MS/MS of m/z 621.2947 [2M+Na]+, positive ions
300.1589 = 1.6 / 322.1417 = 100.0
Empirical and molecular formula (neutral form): C18H21NO3
Which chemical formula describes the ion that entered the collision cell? C36H42N2NaO6+
MS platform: Bruker timsTOF Pro 2
Which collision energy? 40 eV
CCS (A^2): 256.9
